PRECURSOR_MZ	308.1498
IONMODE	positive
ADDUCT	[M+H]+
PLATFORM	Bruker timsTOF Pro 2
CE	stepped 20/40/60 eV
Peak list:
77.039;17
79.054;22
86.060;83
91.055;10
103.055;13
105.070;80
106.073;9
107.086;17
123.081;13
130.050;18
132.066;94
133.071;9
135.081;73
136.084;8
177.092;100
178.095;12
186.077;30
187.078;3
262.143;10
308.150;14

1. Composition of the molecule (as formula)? C16H21NO5
2. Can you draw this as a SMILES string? Cc1ccc(OCCC(=O)N2CCOCC2C(=O)O)cc1C
